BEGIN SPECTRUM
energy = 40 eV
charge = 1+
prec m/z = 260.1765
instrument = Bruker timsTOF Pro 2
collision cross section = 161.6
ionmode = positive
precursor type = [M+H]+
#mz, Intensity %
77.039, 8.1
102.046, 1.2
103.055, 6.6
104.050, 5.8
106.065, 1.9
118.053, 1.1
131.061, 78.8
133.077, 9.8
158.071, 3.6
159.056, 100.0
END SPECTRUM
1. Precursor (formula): C15H22N3O+
2. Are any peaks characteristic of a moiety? 77.039 = phenyl
3. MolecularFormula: C15H21N3O
4. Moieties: amide, benzene ring, pyrazole
5. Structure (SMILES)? CCCN(CCC)C(=O)c1ccc2[nH]ncc2c1C
6. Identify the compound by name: 4-methyl-N,N-dipropyl-1H-indazole-5-carboxamide
